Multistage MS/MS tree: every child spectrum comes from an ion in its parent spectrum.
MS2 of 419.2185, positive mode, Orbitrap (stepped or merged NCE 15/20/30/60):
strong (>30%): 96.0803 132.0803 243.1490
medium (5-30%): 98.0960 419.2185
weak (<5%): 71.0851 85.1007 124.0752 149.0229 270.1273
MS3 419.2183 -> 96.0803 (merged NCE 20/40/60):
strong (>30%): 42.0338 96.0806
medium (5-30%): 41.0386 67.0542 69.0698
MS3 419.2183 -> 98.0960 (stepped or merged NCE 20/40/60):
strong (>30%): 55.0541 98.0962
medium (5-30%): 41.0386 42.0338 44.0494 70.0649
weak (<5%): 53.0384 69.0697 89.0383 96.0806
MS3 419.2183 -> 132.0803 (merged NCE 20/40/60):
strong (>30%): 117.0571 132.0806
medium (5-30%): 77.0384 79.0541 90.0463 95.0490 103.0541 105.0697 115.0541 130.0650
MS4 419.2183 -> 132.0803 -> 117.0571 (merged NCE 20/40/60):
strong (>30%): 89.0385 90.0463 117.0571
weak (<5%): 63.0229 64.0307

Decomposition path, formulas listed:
C23H27N6O2+ -(C17H17N5O2)-> C6H10N+
C23H27N6O2+ -(C17H15N5O2)-> C6H12N+
C23H27N6O2+ -(C14H17N5O2)-> C9H10N+ -(CH3)-> C8H7N+
{"adduct": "[M+H]+", "formula": "C23H26N6O2", "smiles": "Cn1cc(-c2cnc(OC3CCN(CC(=O)N4CCc5ccccc54)CC3)nc2)cn1"}
